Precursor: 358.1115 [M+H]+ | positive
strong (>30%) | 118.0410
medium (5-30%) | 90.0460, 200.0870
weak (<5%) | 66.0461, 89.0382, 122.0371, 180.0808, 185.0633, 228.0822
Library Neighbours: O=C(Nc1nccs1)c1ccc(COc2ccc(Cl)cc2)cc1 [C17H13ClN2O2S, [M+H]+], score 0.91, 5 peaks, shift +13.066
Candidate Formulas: C19H17ClFN3O (-0.5 ppm), C13H18F3NO7 (+1.9 ppm), C21H21Cl2N (-2.5 ppm), C11H15N7O7 (+2.6 ppm), C9H17F2N7O4S (+3.2 ppm); 48 CHNOPSFCl formulas within 5 ppm
Formula: C19H17ClFN3O
Fragments: 200.0870 C13H11FN+
Smiles: c1cccc(F)c1NC(=O)c1ccc(Cn2nc(C)c(Cl)c2C)cc1
Instrument: Orbitrap ID-X
Collision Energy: 60% (normalized)
